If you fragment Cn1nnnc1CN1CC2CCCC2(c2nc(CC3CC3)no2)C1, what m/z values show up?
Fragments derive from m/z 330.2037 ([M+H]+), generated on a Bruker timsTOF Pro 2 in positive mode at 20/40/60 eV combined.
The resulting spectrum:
major (over 30%): 246.161 [C14H20N3O+] | moderate (5 to 30%): 82.065,122.097 [C8H12N+],192.113 [C10H14N3O+],330.204 [C16H24N7O+] | minor (up to 5%): 95.086 [C7H11+],109.076 [C6H9N2+],110.097 [C7H12N+]
CCS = 176.4
